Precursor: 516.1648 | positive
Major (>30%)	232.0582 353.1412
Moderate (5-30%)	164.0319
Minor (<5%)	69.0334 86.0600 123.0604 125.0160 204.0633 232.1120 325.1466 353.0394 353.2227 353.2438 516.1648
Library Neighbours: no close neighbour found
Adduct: [M+H]+
Formula: C27H25ClF3N3O2
Precursor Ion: C27H26ClF3N3O2+
Class: Phenylpropanoids and polyketides > Stilbenes
Groups: amide, nitrile, benzene ring, pyridine, trifluoromethyl, aryl chloride
Smiles: CC(NC(=O)C(C)(C)Oc1ccc(C(F)(F)F)cn1)C(Cc1ccc(Cl)cc1)c1cccc(C#N)c1
Instrument: Orbitrap ID-X
Collision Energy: NCE 15
